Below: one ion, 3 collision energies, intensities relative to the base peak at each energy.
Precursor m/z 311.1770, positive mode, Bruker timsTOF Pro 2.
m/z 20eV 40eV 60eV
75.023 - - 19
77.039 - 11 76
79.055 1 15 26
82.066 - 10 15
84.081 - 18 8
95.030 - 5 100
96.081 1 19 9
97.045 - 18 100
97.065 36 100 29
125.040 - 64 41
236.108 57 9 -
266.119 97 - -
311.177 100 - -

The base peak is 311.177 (C16H24FN2O3+) when the collision energy is low and 97.045 (C6H6F+) when it is high.
Q: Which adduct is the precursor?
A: [M+H]+
Q: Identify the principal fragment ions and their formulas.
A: 266.119 C14H17FNO3+, 236.108 C13H15FNO2+, 125.040 C7H6FO+, 97.065 C6H9O+, 97.045 C6H6F+, 96.081 C6H10N+, 95.030 C6H4F+, 84.081 C5H10N+
Q: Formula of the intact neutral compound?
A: C16H23FN2O3
Q: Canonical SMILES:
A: CN(C)C1(CNC(=O)COc2ccccc2F)CCOCC1
